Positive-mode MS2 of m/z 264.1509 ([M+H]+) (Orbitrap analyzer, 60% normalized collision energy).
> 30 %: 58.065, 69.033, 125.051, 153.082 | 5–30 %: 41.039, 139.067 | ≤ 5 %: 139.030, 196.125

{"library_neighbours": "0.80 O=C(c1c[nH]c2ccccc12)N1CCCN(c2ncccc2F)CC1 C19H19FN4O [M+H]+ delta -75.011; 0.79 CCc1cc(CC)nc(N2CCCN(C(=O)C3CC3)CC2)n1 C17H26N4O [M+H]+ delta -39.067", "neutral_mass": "263.1434", "formula": "C14H18FN3O", "fragments": "153.082 C8H10FN2+; 139.067 C7H8FN2+; 125.051 C6H6FN2+; 69.033 C4H5O+; 58.065 C3H8N+", "smiles": "c1(F)cccc(N2CCCN(C(=O)C3CC3)CC2)n1"}
